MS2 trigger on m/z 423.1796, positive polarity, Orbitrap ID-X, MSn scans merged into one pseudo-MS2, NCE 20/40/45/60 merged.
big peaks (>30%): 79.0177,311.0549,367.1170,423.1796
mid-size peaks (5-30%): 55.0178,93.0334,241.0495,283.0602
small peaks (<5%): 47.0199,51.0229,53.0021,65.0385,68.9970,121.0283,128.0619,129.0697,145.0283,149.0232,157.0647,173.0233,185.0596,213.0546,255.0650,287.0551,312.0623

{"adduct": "[M+H]+", "formula": "C25H26O6", "fragments": "367.1170 C21H19O6+, 311.0549 C17H11O6+, 283.0602 C16H11O5+, 241.0495 C14H9O4+, 173.0233 C10H5O3+, 149.0232 C8H5O3+, 93.0334 C6H5O+, 79.0177 C5H3O+", "class": "Flavonoids", "groups": "phenol, benzene ring, prenyl", "smiles": "C(C)(C)=CCc1cc(-c2cc(=O)c3c(O)cc(O)c(CC=C(C)C)c3o2)cc(O)c1O", "name": "Epimedokoreanin B"}
